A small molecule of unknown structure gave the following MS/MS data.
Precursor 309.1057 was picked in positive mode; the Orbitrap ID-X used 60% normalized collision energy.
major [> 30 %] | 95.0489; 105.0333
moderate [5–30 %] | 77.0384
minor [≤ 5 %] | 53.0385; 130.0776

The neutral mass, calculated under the [M+H]+ assumption, is 309.1057 - 1.0073 = 308.0984 Da.
22 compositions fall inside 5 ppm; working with C18H16N2OS (+0.3 ppm; RDBE 12).
Given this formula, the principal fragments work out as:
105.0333 C7H5O+, loss of C11H12N2S; benzoyl
77.0384 C6H5+, loss of C12H12N2OS; phenyl
Structural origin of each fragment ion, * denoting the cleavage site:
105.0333 *C(=O)c1ccccc1
77.0384 *c1ccccc1
Answer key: INH1 (C18H16N2OS); SMILES Cc1ccc(-c2csc(NC(=O)c3ccccc3)n2)c(C)c1
